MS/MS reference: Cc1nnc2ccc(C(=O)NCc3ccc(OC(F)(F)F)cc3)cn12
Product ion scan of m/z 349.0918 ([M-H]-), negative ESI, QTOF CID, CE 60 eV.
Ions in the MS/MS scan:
<peaks>
(91.0306 100)
(132.0571 44) (C7H6N3-)
(84.9914 34) (CF3O-)
(89.0279 18)
(88.0192 10)
(118.0402 7) (C6H4N3-)
(106.0417 2)
</peaks>
Collision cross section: 183.4
